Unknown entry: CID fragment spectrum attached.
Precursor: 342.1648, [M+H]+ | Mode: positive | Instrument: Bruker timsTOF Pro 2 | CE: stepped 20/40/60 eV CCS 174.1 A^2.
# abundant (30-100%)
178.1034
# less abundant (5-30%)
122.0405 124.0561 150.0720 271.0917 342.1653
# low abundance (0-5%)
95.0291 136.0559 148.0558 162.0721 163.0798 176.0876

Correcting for [M+H]+, the parent compound comes out at 342.1648 - 1.0073 = 341.1575 Da.
Mass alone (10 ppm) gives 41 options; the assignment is C16H24FN3O2S, error +0.6 ppm, RDBE 6.
Identify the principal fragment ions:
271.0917 C12H16FN2O2S+, loss of pyrrolidine (C4H9N)
178.1034 C11H13FN+, loss of C5H12N2O2S
176.0876 C11H11FN+, loss of C5H14N2O2S
150.0720 C9H9FN+, loss of C7H16N2O2S
124.0561 C7H7FN+, loss of C9H18N2O2S
122.0405 C7H5FN+, loss of C9H20N2O2S
Assigned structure CN(C1CCN(c2ccc(F)cc2)CC1)S(=O)(=O)N1CCCC1; molecular formula C16H24FN3O2S.
